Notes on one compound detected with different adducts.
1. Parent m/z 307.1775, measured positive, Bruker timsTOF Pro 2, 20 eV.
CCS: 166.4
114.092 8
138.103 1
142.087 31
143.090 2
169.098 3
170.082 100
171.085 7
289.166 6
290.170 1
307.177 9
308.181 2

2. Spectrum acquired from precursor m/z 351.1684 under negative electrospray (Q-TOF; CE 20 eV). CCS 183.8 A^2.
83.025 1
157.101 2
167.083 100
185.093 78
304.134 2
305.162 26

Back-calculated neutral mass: 306.1702 from 307.1775 as [M+H]+; 306.1702 from 351.1684 as [M+HCOO]-.
FORMULA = C15H22N4O3
FRAGMENTS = from the [M+HCOO]- precursor, 305.162 C15H21N4O3-, 185.093 C8H13N2O3-, 167.083 C8H11N2O2-
SMILES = Cc1nccnc1CCNC(=O)CN1CCCCC(O)C1=O
NAME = 2-(3-hydroxy-2-oxoazepan-1-yl)-N-[2-(3-methylpyrazin-2-yl)ethyl]acetamide
